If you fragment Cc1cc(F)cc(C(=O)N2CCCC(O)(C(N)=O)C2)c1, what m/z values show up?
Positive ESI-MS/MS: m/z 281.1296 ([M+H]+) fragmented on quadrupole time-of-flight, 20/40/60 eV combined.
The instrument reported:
strong (>30%): 109.0455 [C7H6F+] 137.0406 [C8H6FO+]
medium (5-30%): 83.0295 127.0872 [C6H11N2O+] 236.1086 [C13H15FNO2+] 281.1300 [C14H18FN2O3+]
weak (<5%): 84.0811 [C5H10N+] 110.0603 [C6H8NO+]
